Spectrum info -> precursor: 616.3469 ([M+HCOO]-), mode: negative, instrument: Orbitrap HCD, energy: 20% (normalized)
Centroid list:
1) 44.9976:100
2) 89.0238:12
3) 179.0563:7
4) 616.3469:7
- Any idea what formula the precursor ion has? C34H50NO9-
- Formula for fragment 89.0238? C3H5O3-
- Going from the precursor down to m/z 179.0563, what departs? C28H39NO3
- Neutral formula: C33H49NO7
- How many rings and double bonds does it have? 10
- Which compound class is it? Fluorenes
- Propose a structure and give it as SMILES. Cc1c(C(C)C2NCC(C)CC2O)ccc2c1CC1C2CC=C2CC(OC3OC(CO)C(O)C(O)C3O)CCC21C
- Exam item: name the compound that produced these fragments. Veratrosine
